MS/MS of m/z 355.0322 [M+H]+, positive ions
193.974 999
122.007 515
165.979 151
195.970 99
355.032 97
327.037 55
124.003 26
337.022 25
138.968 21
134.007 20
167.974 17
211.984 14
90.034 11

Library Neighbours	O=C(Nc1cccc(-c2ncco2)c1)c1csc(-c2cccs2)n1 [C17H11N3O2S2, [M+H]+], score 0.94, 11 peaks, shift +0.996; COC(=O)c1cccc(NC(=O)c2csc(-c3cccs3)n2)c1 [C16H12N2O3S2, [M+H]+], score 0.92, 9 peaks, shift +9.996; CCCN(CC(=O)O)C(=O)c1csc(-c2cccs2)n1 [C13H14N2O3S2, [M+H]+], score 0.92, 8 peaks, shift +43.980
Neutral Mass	354.0245
Candidate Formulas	C16H10N4O2S2 (+1.1 ppm), C15H6F4N2O4 (-4.1 ppm), C16H4F6N2O (+6.0 ppm), C13H11F5N2S2 (-9.8 ppm); 161 CHNOPSFCl formulas within 10 ppm
Formula	C16H10N4O2S2
Fragments	327.037 C15H11N4OS2+; 193.974 C8H4NOS2+; 165.979 C7H4NS2+
Neutral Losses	CO (carbon monoxide) to 327.037
Smiles	O=C(Nc1cccc(-c2nnco2)c1)c1csc(-c2cccs2)n1
Instrument	Bruker timsTOF Pro 2
Collision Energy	stepped 20/40/60 eV
Ccs	186.6
